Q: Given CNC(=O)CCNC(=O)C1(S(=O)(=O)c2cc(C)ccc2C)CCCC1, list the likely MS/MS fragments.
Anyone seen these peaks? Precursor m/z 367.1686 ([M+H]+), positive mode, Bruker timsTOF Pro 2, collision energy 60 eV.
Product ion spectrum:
mid-size peaks (5 to 30%): m/z 79.0553 86.0608 119.0863 151.0215 153.0374
big peaks (over 30%): m/z 91.0553 95.0501 96.0577 105.0708 125.0425 133.0657
Ion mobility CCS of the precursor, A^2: 186.9
